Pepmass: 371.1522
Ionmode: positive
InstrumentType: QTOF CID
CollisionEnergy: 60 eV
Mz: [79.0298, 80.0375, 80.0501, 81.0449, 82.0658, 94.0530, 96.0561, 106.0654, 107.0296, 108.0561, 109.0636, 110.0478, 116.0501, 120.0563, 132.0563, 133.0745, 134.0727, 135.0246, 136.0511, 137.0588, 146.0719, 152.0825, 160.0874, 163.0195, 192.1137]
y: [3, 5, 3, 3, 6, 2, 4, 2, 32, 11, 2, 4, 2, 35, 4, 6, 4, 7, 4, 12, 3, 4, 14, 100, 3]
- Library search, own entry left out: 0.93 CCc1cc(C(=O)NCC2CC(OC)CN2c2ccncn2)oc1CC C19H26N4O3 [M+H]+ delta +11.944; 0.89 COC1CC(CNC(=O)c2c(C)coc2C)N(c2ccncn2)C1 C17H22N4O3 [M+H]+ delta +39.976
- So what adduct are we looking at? [M+H]+
- what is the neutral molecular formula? C19H19FN4O3
- Canonical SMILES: COC1CC(CNC(=O)c2coc3cc(F)ccc23)N(c2ccncn2)C1
- Chemical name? 6-fluoro-N-{[(2S,4S)-4-methoxy-1-(pyrimidin-4-yl)pyrrolidin-2-yl]methyl}-1-benzofuran-3-carboxamide
